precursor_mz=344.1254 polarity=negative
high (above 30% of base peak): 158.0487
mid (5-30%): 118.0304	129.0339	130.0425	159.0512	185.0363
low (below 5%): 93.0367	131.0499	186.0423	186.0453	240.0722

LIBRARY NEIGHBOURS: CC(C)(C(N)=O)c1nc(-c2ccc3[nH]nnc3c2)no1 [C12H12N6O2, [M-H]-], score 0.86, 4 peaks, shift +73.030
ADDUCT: [M-H]-
NEUTRAL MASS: 345.1325
FORMULA: C17H19N3O5
GROUPS: carboxylic acid; amide; methoxy; benzene ring; morpholine; pyrazole
SMILES: C(C(=O)O)C1CN(C(=O)c2c[nH]nc2-c2ccc(OC)cc2)CCO1
INSTRUMENT: Bruker timsTOF Pro 2
COLLISION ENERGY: 60 eV
CCS: 182.8
